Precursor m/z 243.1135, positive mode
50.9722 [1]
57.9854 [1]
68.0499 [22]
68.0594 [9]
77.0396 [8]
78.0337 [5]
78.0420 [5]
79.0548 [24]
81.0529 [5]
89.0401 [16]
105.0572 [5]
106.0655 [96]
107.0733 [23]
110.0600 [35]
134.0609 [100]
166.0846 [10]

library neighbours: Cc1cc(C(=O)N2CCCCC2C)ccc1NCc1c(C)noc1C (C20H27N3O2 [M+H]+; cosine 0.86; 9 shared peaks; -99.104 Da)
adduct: [M+H-CH3OH]+
candidate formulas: C15H18N2O3 (+2.5 ppm), C13H23O4P (-3.5 ppm), C15H21ClF2 (+9.0 ppm); 19 CHNOPSFCl formulas within 10 ppm
formula: C15H18N2O3
smiles: COC(=O)c1ccc(NCc2c(C)noc2C)c(C)c1
instrument: Bruker timsTOF Pro 2
collision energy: 40 eV
ccs: 157.3
